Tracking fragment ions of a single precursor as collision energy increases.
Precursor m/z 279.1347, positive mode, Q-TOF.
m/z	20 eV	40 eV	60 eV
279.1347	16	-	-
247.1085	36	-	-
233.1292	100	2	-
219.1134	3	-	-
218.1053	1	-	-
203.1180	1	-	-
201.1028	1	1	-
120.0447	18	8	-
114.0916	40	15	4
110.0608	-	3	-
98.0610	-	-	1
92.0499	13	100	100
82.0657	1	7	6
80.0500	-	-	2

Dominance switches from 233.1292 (C13H17N2O2+) to 92.0499 (C6H6N+) across the collision energy range.
adduct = [M+H]+
formula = C14H18N2O4
smiles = COCC1(C(=O)O)CCCN1C(=O)c1ncccc1C
name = 2-(methoxymethyl)-1-(3-methylpyridine-2-carbonyl)pyrrolidine-2-carboxylic acid
